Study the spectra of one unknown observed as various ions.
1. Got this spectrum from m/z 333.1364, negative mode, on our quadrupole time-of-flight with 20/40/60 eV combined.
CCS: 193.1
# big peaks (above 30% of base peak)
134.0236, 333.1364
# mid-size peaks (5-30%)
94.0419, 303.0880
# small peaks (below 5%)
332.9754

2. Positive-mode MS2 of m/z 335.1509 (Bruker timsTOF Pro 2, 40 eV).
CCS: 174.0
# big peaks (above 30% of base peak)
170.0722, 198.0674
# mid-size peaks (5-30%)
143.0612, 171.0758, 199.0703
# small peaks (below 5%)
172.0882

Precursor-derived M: 334.1437 from 333.1364 as [M-H]-, 334.1436 from 335.1509 as [M+H]+.
formula	C19H18N4O2
fragments	from the [M-H]- precursor, 303.0880 C17H11N4O2-; 134.0236 C7H4NO2-; 94.0419 C4H4N3-
smiles	CCOc1cccc(NC(=O)c2cccc(Nc3cnccn3)c2)c1
